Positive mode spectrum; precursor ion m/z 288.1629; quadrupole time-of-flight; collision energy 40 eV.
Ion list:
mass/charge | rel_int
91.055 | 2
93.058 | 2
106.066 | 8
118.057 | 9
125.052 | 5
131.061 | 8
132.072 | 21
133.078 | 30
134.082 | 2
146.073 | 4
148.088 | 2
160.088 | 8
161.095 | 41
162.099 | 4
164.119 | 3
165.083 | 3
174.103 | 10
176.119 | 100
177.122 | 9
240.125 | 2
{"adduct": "[M+H]+", "formula": "C15H18FN5", "name": "6-[1-(3-fluoropyridin-2-yl)pyrrolidin-2-yl]-N,N-dimethylpyridazin-3-amine", "smiles": "CN(C)c1ccc(C2CCCN2c2ncccc2F)nn1"}
